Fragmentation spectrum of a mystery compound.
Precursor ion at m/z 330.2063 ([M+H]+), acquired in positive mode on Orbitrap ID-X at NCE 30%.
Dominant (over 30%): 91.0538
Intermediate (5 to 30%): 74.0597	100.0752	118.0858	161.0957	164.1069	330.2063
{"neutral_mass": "329.1991", "precursor_ion": "C20H28NO3+", "diagnostic_ions": "91.0538 = benzyl/tropylium", "formula": "C20H27NO3", "rdbe": "8", "smiles": "c1cccc(CN(CCO)CC(O)COc2ccc(C)cc2C)c1"}
